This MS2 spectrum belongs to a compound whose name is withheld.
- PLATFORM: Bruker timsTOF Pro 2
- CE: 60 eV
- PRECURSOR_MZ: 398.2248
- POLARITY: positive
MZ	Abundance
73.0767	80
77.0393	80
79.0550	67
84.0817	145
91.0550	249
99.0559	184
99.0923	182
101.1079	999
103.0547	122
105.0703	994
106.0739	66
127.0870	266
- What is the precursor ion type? [M+H]+
- Based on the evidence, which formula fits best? C23H28FN3O2
- Output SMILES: O=C(CCc1ccccc1)N1CCCN(C(=O)NCCc2ccc(F)cc2)CC1
